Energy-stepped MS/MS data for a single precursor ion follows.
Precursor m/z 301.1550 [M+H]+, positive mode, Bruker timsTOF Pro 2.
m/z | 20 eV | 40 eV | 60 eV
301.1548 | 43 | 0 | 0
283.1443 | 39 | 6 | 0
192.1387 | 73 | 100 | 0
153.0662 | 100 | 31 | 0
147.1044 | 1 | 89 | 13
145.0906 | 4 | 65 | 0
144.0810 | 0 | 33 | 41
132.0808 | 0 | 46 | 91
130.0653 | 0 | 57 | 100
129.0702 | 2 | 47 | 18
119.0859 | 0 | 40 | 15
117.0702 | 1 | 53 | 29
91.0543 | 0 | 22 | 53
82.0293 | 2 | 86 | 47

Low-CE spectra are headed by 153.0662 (C7H9N2O2+); high-CE spectra are headed by 130.0653 (C9H8N+).
- What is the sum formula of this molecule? C17H20N2O3
- Translate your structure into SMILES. c1cc(CC)ccc1C1CN(C(=O)Cc2ccon2)CCO1
